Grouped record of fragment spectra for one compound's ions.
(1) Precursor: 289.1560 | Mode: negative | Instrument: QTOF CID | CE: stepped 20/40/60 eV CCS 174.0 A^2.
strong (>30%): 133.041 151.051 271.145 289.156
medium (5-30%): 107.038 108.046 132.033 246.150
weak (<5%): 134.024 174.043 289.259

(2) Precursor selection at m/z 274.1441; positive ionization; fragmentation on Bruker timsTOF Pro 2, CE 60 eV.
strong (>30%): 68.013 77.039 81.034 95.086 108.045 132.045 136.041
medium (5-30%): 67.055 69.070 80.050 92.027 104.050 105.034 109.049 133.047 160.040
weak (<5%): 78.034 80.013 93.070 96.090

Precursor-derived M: 290.1633 from 289.1560 as [M-H]-; 290.1634 from 274.1441 as [M+H-NH3]+.
{"formula": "C16H22N2O3", "fragments": "from the [M+H-NH3]+ precursor, 132.045 C8H6NO+, 108.045 C6H6NO+, 95.086 C7H11+, 81.034 C5H5O+, 77.039 C6H5+", "smiles": "CC1CCCCC1CC(=O)Nc1ccc(O)cc1C(N)=O"}
